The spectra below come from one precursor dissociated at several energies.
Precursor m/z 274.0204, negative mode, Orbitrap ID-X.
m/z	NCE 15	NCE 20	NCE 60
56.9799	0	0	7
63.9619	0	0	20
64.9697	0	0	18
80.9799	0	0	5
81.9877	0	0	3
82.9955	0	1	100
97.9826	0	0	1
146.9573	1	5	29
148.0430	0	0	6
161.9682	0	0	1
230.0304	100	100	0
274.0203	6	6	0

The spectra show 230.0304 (C9H12NO2S2-) as the strongest signal at low energy, with 82.9955 (C4H3S-) taking its place at high energy.
- Give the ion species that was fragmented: [M-H]-
- Assigned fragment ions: 230.0304 C9H12NO2S2-, 146.9573 C4H3O2S2-, 82.9955 C4H3S-, 64.9697 HO2S-, 63.9619 O2S-
- Which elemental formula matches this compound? C10H13NO4S2
- Annotated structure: c1(C(=O)O)cc(S(=O)(=O)N2CCCCC2)cs1
